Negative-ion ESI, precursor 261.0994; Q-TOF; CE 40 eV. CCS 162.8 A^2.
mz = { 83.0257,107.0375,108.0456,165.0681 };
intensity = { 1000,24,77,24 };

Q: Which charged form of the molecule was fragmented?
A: [M-H]-
Q: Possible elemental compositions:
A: C12H14N4O3 (+0.3 ppm), C10H16F2N4S (+1.2 ppm), C8H18F3N2O2P (+3.3 ppm), C11H19ClN2O3 (-6.7 ppm), C10H13F3N4O (+9.7 ppm); 16 CHNOPSFCl formulas within 10 ppm
Q: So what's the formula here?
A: C12H14N4O3
Q: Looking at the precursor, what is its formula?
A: C12H13N4O3-
Q: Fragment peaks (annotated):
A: 108.0456 C6H6NO-; 83.0257 C3H3N2O-
Q: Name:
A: 4-hydroxy-N,5-dimethyl-N-[(5-methyl-1,2,4-oxadiazol-3-yl)methyl]pyridine-3-carboxamide
Q: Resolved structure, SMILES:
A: Cc1nc(CN(C)C(=O)c2cncc(C)c2O)no1
